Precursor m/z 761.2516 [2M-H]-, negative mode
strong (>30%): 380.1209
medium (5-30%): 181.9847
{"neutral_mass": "381.1293", "formula": "C16H23N5O2S2", "fragments": "181.9847 C6H4N3S2-", "groups": "tertiary amine; urea; morpholine; thiophene", "smiles": "CC(C)CN1CCOC(CNC(=O)Nc2nnc(-c3ccsc3)s2)C1", "instrument": "Bruker timsTOF Pro 2", "collision_energy": "40 eV", "ccs": "271.1"}
